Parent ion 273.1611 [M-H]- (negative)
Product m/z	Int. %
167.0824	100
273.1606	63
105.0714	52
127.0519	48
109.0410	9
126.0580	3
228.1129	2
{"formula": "C16H22N2O2", "name": "N-[2-methyl-1-(2-methylphenyl)propan-2-yl]-5-oxopyrrolidine-2-carboxamide", "smiles": "Cc1ccccc1CC(C)(C)NC(=O)C1CCC(=O)N1", "instrument": "Bruker timsTOF Pro 2", "collision_energy": "20 eV", "ccs": "167.9"}
